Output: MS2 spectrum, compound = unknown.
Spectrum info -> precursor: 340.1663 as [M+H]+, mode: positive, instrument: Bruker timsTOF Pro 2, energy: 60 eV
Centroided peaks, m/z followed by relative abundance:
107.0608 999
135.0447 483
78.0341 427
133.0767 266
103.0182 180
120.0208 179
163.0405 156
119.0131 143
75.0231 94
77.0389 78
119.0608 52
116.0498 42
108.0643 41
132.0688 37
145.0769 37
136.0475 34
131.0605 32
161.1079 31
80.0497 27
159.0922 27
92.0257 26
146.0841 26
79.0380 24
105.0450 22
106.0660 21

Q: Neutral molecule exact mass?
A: 339.1583
Q: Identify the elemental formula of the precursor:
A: C19H22N3O3+
Q: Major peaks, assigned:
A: 163.0405 C9H7O3+, 135.0447 C8H7O2+, 133.0767 C8H9N2+, 119.0131 C7H3O2+, 107.0608 C6H7N2+, 103.0182 C7H3O+, 78.0341 C5H4N+, 75.0231 C6H3+
Q: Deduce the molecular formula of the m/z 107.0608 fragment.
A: C6H7N2+
Q: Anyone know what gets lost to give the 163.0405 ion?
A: C10H15N3
Q: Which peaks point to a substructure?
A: 77.0389 = phenyl
Q: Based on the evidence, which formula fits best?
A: C19H21N3O3
Q: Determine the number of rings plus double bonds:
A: 11
Q: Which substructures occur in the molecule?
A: ester; amide; methoxy; aniline nitrogen; benzene ring; pyridine; piperidine
Q: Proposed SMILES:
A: COC(=O)c1cccc(C(=O)NC2CCN(c3ccccn3)CC2)c1
